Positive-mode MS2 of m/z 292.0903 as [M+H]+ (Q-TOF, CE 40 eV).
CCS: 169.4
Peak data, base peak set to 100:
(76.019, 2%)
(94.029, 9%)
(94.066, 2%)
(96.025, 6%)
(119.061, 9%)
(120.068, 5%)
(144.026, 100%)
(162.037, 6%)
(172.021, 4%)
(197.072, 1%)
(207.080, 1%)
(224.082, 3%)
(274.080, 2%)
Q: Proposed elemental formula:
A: C14H11F2N3O2
Q: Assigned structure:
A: O=C(c1ccc(OC(F)F)cn1)N1Cc2cccnc2C1
